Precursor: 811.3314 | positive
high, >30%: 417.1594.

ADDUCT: [2M+Na]+
NEUTRAL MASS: 394.1704
FORMULA: C20H24F2N2O4
RDBE: 9
INSTRUMENT: Bruker timsTOF Pro 2
COLLISION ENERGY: stepped 20/40/60 eV
CCS: 269.4
